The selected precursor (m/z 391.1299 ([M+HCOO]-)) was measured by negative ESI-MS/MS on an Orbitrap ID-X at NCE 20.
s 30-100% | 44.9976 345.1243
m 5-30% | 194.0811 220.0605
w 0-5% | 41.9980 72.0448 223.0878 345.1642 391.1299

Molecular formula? C18H19FN2O4
Output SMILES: CC(O)(CNC(=O)NCc1ccc(F)cc1)c1ccc2c(c1)OCO2
